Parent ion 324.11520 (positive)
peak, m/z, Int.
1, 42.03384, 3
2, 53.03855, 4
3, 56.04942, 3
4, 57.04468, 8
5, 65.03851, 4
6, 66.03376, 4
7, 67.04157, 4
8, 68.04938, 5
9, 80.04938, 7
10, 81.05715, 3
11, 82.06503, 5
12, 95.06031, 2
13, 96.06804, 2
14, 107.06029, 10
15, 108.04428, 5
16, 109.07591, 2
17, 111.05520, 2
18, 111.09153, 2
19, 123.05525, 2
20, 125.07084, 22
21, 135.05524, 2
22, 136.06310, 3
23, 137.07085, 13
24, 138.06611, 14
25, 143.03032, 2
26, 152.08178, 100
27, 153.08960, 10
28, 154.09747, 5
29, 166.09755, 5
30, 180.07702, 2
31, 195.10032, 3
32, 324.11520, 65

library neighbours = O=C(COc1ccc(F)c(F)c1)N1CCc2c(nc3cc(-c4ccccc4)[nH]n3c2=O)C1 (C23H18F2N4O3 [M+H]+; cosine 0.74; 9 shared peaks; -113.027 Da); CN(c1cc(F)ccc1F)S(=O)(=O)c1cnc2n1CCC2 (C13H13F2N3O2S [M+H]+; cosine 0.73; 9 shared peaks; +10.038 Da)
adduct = [M+H]+
candidate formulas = C15H15F2N3O3 (-0.7 ppm), C10H16ClF2N7O (+2.0 ppm), C12H22ClN3O3S (+2.7 ppm), C10H15F6N3O2 (+3.3 ppm); 29 CHNOPSFCl formulas within 5 ppm
formula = C15H15F2N3O3
groups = amide, benzene ring, pyrazole, aryl fluoride
smiles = Cn1[nH]c(=O)c2c1CN(C(=O)COc1cc(F)cc(F)c1)CC2
instrument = Orbitrap ID-X, MSn scans merged into one pseudo-MS2
collision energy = merged NCE 20/30/40/45/60
